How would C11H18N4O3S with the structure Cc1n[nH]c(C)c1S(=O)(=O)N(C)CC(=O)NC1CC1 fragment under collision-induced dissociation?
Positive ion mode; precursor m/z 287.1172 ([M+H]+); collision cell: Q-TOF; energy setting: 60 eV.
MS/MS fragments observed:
big peaks: 65.039; 95.061 [C5H7N2+]; 111.055 [C5H7N2O+]; 159.022 [C5H7N2O2S+] | mid-size peaks: 67.028 [C3H3N2+]; 67.055; 70.065 [C4H8N+]; 77.041; 78.034 [C5H4N+]; 79.030 [C4H3N2+]; 82.065 [C5H8N+]; 84.080; 96.068 [C5H8N2+]; 97.074; 123.067; 125.069 [C6H9N2O+]
